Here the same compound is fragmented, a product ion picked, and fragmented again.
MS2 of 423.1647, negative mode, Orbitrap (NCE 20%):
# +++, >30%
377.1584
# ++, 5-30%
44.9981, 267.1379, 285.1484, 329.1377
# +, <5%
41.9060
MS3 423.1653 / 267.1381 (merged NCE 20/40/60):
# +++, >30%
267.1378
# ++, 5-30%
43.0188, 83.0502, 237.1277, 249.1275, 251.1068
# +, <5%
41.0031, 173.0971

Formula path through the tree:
C21H27O9-, minus C3H8O7 gives C18H19O2-
{"adduct": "[M+HCOO]-", "formula": "C20H26O7", "class": "Organoheterocyclic compounds > Lactones > Gamma butyrolactones", "smiles": "CC1CC2OCC3(O)CCC(O)C(C14CC(c1ccoc1)OC4=O)C23CO", "name": "challenge-201"}
